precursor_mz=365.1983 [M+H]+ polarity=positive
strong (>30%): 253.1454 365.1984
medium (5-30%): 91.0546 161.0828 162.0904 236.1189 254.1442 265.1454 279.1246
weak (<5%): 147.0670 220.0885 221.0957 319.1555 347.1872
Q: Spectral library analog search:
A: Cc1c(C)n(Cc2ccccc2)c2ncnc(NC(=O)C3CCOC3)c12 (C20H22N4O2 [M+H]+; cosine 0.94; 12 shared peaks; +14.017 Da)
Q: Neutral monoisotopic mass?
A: 364.1899
Q: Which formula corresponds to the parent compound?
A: C21H24N4O2
Q: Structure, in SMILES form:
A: Cc1c(C)n(Cc2ccccc2)c2ncnc(NC(=O)C3CCCOC3)c12
Q: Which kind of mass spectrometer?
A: Bruker timsTOF Pro 2
Q: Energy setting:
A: 20/40/60 eV combined
Q: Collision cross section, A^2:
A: 188.4
